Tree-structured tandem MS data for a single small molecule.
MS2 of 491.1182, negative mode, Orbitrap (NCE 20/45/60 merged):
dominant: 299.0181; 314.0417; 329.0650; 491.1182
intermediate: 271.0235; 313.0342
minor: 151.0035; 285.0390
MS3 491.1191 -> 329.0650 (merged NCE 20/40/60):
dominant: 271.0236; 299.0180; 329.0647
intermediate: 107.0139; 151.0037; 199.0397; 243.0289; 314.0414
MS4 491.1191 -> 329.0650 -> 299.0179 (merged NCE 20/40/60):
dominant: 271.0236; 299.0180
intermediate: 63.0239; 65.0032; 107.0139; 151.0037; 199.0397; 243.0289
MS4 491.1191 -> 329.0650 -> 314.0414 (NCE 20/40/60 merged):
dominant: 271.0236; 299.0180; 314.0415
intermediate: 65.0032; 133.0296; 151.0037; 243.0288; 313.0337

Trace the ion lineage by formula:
C23H23O12- -(C6H10O5)-> C17H13O7- -(C2H6)-> C15H7O7-
C23H23O12- -(C6H10O5)-> C17H13O7- -(CH3)-> C16H10O7-
adduct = [M-H]-
formula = C23H24O12
name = Tricin 5-glucoside
smiles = COc1cc(-c2cc(=O)c3c(OC4OC(CO)C(O)C(O)C4O)cc(O)cc3o2)cc(OC)c1O
